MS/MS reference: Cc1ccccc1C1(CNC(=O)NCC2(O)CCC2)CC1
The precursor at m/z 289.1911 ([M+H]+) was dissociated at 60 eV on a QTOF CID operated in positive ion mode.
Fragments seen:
mz <- c(115.055, 91.054, 105.070, 117.070, 84.081, 130.078, 129.070, 67.054)
intensity <- c(100, 70, 66, 50, 25, 24, 23, 21)
ion <- c("C9H7+", "C7H7+", "C8H9+", "C9H9+", "C5H10N+", "C10H10+", "C10H9+", "C5H7+")
Collision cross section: 166.7
